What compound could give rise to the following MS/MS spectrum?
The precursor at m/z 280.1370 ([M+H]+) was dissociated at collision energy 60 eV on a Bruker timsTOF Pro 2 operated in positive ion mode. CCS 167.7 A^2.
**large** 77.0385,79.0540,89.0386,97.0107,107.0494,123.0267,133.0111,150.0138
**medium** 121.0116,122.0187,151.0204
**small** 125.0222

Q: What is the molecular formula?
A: C15H21NO2S
Q: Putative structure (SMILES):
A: C1CC(C(C)NC(=O)C2CC2c2ccsc2)CCO1
